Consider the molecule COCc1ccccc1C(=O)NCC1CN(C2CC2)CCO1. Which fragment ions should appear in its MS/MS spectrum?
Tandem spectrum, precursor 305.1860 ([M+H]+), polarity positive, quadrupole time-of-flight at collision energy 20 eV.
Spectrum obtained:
strong (>30%): 149.0602 [C9H9O2+]
medium (5-30%): 119.0497 [C8H7O+] 127.0871 [C6H11N2O+] 146.0603 [C9H8NO+] 273.1600 [C16H21N2O2+] 305.1864 [C17H25N2O3+]
weak (<5%): 126.0916 [C7H12NO+] 140.1077 [C8H14NO+]
CCS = 172.3
